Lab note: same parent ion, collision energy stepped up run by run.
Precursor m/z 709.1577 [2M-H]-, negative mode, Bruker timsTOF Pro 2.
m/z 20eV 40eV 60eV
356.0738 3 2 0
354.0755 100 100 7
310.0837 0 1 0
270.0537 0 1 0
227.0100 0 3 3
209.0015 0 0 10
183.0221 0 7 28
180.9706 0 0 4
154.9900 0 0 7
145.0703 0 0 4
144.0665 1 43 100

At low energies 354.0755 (C16H17ClNO6-) dominates the spectrum; 144.0665 (C6H10NO3-) does so at high energies.
fragments: 354.0755 C16H17ClNO6-, 183.0221 C9H8ClO2-, 144.0665 C6H10NO3-
formula: C16H18ClNO6
smiles: O=C(O)CC1CN(C(=O)Cc2cc(Cl)c3c(c2)OCCO3)CCO1
